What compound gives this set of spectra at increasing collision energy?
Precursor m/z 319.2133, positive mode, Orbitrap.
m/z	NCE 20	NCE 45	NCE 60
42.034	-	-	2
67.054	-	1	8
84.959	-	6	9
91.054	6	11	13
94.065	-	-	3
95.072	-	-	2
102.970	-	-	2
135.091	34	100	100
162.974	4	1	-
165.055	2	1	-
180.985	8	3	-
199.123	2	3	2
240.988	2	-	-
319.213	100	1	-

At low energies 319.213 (C17H27N4O2+) dominates the spectrum; 135.091 (C8H11N2+) does so at high energies.
Question: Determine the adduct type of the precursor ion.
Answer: [M+H]+
Question: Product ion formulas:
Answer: 135.091 C8H11N2+
Question: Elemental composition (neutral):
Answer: C17H26N4O2
Question: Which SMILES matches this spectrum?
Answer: Cn1nc2c(c1CN1CCOC(C(=O)N3CCCC3)C1)CCC2
